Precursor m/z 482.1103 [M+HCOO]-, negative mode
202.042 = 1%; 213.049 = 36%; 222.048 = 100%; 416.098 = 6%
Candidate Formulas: C22H17F2N5OS (-0.2 ppm), C20H20FNO9 (-0.3 ppm), C15H17FN9O4P (-1.0 ppm), C18H29Cl2N3OS2 (-1.9 ppm), C11H20ClF4N9OS (-3.5 ppm); 122 CHNOPSFCl formulas within 5 ppm
Formula: C22H17F2N5OS
Fragments: 213.049 C12H9N2S-
Rdbe: 16
Class: Benzenoids > Benzene and substituted derivatives > Phenylpropanes
Smiles: CC(c1nc(-c2ccc(C#N)cc2)cs1)C(O)(Cn1cncn1)c1ccc(F)cc1F
Name: Ravuconazole
Instrument: Orbitrap ID-X
Collision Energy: NCE 20
